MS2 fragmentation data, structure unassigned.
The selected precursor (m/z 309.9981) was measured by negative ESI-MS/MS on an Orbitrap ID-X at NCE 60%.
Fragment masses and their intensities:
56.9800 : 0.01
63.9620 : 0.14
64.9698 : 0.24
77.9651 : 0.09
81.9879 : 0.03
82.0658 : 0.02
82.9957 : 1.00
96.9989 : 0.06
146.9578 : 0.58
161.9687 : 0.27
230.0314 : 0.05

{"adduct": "[M+Cl]-", "neutral_mass": "275.0286", "precursor_ion": "C10H13ClNO4S2-", "fragments": "161.9687 C4H4NO2S2-, 146.9578 C4H3O2S2-, 82.9957 C4H3S-, 64.9698 HO2S-, 63.9620 O2S-", "formula": "C10H13NO4S2", "rdbe": "5", "groups": "carboxylic acid, sulfonamide, piperidine, thiophene", "smiles": "O=C(O)C1CCN(S(=O)(=O)c2cccs2)CC1"}
